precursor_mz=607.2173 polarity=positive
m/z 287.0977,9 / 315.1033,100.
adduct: [2M+Na]+
formula: C14H14F2N4O
fragments: 315.1033 C14H14F2N4NaO+
instrument: Bruker timsTOF Pro 2
collision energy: stepped 20/40/60 eV
ccs: 236.0
